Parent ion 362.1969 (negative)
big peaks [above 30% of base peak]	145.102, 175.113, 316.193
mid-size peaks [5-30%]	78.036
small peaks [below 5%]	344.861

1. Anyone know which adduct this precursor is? [M+HCOO]-
2. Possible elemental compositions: C17H29F2NS (-0.6 ppm), C19H27NO3 (-1.3 ppm), C14H28ClN5O (+1.4 ppm), C12H24FN7O2 (+3.6 ppm), C17H26F3NO (+6.5 ppm); 13 CHNOPSFCl formulas within 10 ppm
3. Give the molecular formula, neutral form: C19H27NO3
4. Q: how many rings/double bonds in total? 7
5. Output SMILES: Cc1ccccc1C1(CNC(=O)C2(O)CCCC2)CCOCC1
6. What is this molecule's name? 1-hydroxy-N-{[4-(2-methylphenyl)oxan-4-yl]methyl}cyclopentane-1-carboxamide
7. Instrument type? Bruker timsTOF Pro 2
8. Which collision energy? 40 eV
9. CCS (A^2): 186.5
